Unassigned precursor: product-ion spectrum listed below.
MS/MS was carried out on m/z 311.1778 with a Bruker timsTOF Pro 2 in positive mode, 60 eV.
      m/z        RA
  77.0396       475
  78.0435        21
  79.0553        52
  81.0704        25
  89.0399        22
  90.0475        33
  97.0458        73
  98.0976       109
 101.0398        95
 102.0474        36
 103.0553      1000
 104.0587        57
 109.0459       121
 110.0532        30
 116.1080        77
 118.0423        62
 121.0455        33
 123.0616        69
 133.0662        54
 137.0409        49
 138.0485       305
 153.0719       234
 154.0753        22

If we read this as [M+H]+, the neutral should be 311.1778 - 1.0073 = 310.1705 Da.
Got 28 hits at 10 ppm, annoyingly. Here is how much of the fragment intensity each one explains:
C14H20F2N6 -4.0 ppm, 71%
C16H23FN2O3 +4.0 ppm, 100%
C19H22N2O2 +7.7 ppm, 78%
C21H23FO -8.9 ppm, 91%
m/z 98.0976 is explained by C16H23FN2O3 as C6H12N+; no subformula of C21H23FO matches it.
Assigned: C16H23FN2O3; ppm error +4.0; rings + double bonds 6.
The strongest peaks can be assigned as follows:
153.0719 C9H10FO+, loss of C7H14N2O2
138.0485 C8H7FO+, loss of C8H17N2O2
123.0616 C8H8F+, loss of C8H16N2O3
116.1080 C6H14NO+, loss of C10H10FNO2
109.0459 C7H6F+, loss of C9H18N2O3; fluorobenzyl
98.0976 C6H12N+, loss of C10H12FNO3
97.0458 C6H6F+, loss of C10H18N2O3
Which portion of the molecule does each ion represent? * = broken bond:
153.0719 *C(C)c1c(F)cccc1OC
123.0616 *c1cccc(F)c1C(*)C
116.1080 *N1CCCC(CO)C1
98.0976 *CC1CCCN(*)C1
Identified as COc1cccc(F)c1C(C)NC(=O)N1CCCC(CO)C1 (molecular formula C16H23FN2O3).
